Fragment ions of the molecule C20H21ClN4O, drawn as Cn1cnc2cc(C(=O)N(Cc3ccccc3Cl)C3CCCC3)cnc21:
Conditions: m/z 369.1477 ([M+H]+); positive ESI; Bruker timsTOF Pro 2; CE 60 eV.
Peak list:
133.064 [100.0]
159.067 [21.0]
132.056 [18.3]
125.016 [17.0]
162.067 [14.9]
215.093 [11.8]
201.078 [9.4]
160.051 [9.2]
301.084 [7.8]
189.077 [6.1]
263.092 [5.3]
